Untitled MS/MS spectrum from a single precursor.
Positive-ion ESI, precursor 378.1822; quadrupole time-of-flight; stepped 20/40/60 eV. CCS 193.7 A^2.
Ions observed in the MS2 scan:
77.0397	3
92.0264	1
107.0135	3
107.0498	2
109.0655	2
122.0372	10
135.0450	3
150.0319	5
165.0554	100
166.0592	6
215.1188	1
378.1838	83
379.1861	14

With [M+H]+ as the ion type, we get M = 378.1822 - 1.0073 = 377.1749.
For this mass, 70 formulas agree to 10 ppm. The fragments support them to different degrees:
C19H24FN3O4 -0.4 ppm, 91%
C15H23N9OS +0.8 ppm, 91%
C22H23N3O3 +2.6 ppm, 91%
Equal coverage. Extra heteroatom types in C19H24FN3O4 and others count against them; C22H23N3O3 stands (+2.6 ppm, RDBE 13).
Formulas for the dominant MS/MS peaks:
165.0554 C9H9O3+, loss of C13H15N3
150.0319 C11H4N+, loss of C11H20N2O3
135.0450 C8H7O2+, loss of C14H17N3O; methylenedioxybenzyl or methoxybenzoyl
Product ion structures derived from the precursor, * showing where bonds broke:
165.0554 *C(=O)c1ccc(OC)cc1OC
135.0450 *c1ccc(OC)cc1OC
Answer: C22H23N3O3, COc1ccc(C(=O)Nc2c(C)c(C3CC3)nn2-c2ccccc2)c(OC)c1
